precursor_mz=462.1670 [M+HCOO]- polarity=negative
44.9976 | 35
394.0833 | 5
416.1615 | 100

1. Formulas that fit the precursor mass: C24H23N3O4 (-0.1 ppm), C19H24ClN7O2 (+1.9 ppm), C11H28ClN9O4S (+3.5 ppm); 69 CHNOPSFCl formulas within 5 ppm
2. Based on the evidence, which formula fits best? C24H23N3O4
3. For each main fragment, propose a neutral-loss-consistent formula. 416.1615 C24H22N3O4-
4. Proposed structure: COc1ccc(OC)c(-c2cc(C(=O)NCc3ccc(-c4ccoc4)cc3)n(C)n2)c1
5. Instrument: Orbitrap ID-X
6. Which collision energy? NCE 15
